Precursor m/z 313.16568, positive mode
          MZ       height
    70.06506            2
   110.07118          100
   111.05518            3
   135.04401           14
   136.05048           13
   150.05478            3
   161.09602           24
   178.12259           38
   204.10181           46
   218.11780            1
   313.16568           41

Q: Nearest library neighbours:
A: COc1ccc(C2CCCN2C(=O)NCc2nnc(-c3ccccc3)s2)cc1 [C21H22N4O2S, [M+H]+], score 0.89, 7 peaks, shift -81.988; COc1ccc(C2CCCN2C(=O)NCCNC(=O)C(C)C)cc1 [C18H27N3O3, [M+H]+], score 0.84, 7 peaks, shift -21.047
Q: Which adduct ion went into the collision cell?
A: [M+H]+
Q: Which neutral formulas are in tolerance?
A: C17H20N4O2 (-0.7 ppm), C8H22FN8O2P (-1.1 ppm), C14H24ClF3N2 (+1.3 ppm), C14H29FO2S2 (-2.9 ppm), C16H24O6 (+3.6 ppm); 17 CHNOPSFCl formulas within 5 ppm
Q: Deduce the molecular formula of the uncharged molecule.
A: C17H20N4O2
Q: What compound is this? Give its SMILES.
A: COc1ccc(C2CCCN2C(=O)Nc2ccnc(C)n2)cc1
Q: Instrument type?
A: Orbitrap ID-X
Q: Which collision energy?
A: NCE 20
